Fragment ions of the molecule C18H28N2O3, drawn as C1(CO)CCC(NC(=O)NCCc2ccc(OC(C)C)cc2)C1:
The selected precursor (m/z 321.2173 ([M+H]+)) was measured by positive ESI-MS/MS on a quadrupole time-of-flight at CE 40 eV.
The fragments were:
pic 79.0550 / 10 | pic 81.0711 / 55 | pic 103.0554 / 6 | pic 116.1077 / 43 | pic 121.0656 / 100 | pic 163.1128 / 8 | pic 164.0715 / 8
Ion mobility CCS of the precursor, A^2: 180.7
